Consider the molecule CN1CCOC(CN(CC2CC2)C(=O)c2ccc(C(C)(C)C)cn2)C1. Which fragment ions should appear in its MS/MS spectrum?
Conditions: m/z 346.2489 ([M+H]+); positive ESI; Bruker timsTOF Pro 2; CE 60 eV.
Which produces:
dominant: 112.0761 114.0918 134.0967 164.1074
intermediate: 70.0654 72.0813 86.0968 88.0762 96.0812 107.0858 121.1017 148.1121 149.0838 160.1014 162.0916 175.1236
